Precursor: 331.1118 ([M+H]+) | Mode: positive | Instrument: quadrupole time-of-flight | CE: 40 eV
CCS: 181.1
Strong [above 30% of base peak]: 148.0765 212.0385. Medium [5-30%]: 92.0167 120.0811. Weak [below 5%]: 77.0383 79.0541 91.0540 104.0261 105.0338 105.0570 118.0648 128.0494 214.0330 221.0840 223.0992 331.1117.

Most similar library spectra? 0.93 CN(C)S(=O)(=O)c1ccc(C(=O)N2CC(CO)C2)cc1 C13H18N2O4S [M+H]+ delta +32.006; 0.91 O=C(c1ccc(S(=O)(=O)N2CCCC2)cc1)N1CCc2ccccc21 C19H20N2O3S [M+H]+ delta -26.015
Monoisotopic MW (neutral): 330.1038
Elemental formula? C17H18N2O3S
Give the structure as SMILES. CN(C)S(=O)(=O)c1ccc(C(=O)N2CCc3ccccc32)cc1
